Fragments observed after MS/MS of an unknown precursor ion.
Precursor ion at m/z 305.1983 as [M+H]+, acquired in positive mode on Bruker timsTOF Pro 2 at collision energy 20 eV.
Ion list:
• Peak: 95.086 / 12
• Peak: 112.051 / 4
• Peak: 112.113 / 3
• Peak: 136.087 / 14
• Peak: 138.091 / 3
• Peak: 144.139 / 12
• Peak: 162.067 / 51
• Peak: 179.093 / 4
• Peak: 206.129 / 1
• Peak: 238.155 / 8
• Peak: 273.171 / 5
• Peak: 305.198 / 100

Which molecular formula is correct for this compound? C16H24N4O2. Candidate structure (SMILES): COCCC1(CNC(=O)Nc2cnc(C3CC3)nc2)CCC1.
